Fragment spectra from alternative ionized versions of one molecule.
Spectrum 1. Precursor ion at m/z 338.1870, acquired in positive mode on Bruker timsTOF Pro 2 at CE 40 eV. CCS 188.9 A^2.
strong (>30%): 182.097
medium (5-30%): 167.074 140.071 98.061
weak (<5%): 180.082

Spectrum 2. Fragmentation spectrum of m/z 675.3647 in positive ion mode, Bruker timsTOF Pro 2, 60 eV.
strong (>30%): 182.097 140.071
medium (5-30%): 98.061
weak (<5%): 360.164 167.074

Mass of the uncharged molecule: 337.1797 from 338.1870 as [M+H]+; 337.1787 from 675.3647 as [2M+H]+.
1. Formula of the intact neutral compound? C20H23N3O2
2. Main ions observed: from the [2M+H]+ precursor, 182.097 C13H12N+, 167.074 C12H9N+, 140.071 C7H10NO2+, 98.061 C5H8NO+
3. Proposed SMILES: CC(NC(=O)CCN1CCCC1=O)c1ccc(-c2cccnc2)cc1
4. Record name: 3-(2-oxopyrrolidin-1-yl)-N-{1-[4-(pyridin-3-yl)phenyl]ethyl}propanamide
